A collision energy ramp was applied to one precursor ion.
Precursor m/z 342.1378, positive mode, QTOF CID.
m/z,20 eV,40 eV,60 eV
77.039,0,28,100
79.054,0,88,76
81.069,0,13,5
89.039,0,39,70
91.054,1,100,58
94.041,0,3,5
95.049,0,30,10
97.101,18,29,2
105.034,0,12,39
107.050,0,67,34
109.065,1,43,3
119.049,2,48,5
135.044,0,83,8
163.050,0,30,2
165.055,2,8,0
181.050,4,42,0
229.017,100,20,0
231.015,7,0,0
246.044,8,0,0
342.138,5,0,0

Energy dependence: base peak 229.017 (C9H9O5S+) at low CE -> 77.039 (C6H5+) at high CE.
{"adduct": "[M+H]+", "fragments": "229.017 C9H9O5S+; 135.044 C8H7O2+; 119.049 C8H7O+; 109.065 C7H9O+; 107.050 C7H7O+; 105.034 C7H5O+; 97.101 C7H13+; 91.054 C7H7+", "formula": "C16H23NO5S", "smiles": "COc1ccc(CC(=O)O)cc1S(=O)(=O)NCC1CCCC1C"}
